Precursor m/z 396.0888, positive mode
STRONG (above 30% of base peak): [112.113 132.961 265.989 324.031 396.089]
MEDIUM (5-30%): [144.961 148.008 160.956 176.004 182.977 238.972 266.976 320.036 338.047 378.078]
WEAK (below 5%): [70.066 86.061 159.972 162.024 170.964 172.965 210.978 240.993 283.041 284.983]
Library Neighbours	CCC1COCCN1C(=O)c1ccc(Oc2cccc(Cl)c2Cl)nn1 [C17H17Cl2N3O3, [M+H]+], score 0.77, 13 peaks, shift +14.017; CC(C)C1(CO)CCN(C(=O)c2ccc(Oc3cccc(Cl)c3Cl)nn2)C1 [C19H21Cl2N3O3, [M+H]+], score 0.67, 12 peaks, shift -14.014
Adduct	[M+H]+
Candidate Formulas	C11H23FNO9PS (0.0 ppm), C10H19ClN9O2PS (+1.7 ppm), C18H19Cl2N3O3 (+3.0 ppm); 175 CHNOPSFCl formulas within 10 ppm
Formula	C18H19Cl2N3O3
Fragments	378.078 C18H18Cl2N3O2+, 338.047 C15H14Cl2N3O2+, 324.031 C14H12Cl2N3O2+, 320.036 C15H12Cl2N3O+, 265.989 C11H6Cl2N3O+, 160.956 C6H3Cl2O+, 132.961 C5H3Cl2+, 112.113 C7H14N+
Neutral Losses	H2O (water) to 378.078
Smiles	CC1COC(C)(C)CN1C(=O)c1ccc(Oc2cccc(Cl)c2Cl)nn1
Instrument	Bruker timsTOF Pro 2
Collision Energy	stepped 20/40/60 eV
Ccs	194.7
